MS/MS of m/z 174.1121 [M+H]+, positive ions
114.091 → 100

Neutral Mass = 173.1052
Candidate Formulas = C8H15NO3 (-2.1 ppm)
Formula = C8H15NO3
Precursor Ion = C8H16NO3+
Class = Fatty acids and conjugates
Smiles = CC(=O)NCCCCCC(=O)O
Name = 6-Acetamidohexanoic acid
Instrument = Orbitrap ID-X
Collision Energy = NCE 15%
